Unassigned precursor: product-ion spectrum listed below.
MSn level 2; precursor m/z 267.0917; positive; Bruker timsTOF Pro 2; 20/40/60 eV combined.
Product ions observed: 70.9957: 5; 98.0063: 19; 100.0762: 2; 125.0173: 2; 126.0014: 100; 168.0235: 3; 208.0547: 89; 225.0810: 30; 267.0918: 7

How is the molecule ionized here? [M+H]+. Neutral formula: C11H14N4O2S. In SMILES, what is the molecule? CC(=O)NC(C)(C)c1noc(-c2scnc2C)n1.
